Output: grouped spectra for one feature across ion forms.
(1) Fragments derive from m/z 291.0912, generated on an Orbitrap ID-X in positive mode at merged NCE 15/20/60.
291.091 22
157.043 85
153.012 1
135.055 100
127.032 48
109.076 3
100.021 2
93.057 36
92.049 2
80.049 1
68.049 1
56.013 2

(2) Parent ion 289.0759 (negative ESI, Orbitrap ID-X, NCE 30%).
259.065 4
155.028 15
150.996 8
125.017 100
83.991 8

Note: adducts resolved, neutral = 290.0839 from 291.0912 as [M+H]+, 290.0832 from 289.0759 as [M-H]-.
Deduce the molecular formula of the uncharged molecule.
C13H14N4O2S
Fragment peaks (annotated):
from the [M-H]- precursor, 259.065 C12H11N4OS-, 155.028 C6H7N2OS-, 150.996 C6H3N2OS-, 125.017 C5H5N2S-, 83.991 C3H2NS-
In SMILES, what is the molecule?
O=C(NCc1cccnc1)Nc1nc2c(s1)COCC2
